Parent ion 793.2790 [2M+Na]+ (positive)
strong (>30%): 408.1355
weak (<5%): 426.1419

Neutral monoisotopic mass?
385.1460
Formula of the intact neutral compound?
C20H23N3O3S
Instrument:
Bruker timsTOF Pro 2
Collision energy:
20 eV
Collision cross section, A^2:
284.2
